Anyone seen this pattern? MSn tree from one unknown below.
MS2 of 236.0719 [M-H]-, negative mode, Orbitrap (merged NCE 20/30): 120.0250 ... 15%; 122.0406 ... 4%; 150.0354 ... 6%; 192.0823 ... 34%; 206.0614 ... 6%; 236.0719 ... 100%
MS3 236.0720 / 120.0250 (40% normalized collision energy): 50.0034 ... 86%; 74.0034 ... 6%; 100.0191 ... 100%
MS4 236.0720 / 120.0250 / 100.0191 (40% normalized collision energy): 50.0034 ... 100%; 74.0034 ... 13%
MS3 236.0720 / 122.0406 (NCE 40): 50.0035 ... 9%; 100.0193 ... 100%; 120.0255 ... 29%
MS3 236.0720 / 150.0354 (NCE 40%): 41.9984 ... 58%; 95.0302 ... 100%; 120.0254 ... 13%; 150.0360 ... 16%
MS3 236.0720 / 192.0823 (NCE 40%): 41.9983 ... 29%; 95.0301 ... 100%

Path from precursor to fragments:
C12H11FNO3-, minus C5H8O3 gives C7H3FN-, minus FH gives C7H2N-
C12H11FNO3-, minus C5H6O3 gives C7H5FN-
C12H11FNO3-, minus CO2 gives C11H11FNO-
{"formula": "C12H12FNO3", "smiles": "O=C(O)C1CC(=O)N(Cc2ccccc2F)C1"}
